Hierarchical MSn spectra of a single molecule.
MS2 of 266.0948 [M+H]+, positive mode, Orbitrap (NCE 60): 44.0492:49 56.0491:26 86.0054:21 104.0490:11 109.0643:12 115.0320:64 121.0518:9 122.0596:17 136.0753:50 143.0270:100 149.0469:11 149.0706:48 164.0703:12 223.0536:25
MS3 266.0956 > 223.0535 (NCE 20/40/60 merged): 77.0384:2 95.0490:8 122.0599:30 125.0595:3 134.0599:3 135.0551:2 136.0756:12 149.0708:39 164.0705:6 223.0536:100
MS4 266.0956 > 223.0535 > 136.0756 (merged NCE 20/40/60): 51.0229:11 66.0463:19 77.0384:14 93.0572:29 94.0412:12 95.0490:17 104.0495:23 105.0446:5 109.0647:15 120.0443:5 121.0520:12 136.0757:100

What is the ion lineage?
C12H16N3O2S+ -(C2H5N)-> C10H11N2O2S+ -(C2HNOS)-> C8H10NO+
Q: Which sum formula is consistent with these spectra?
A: C12H15N3O2S
Q: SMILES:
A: COc1ccc(NC(=O)CSC2=NCCN2)cc1
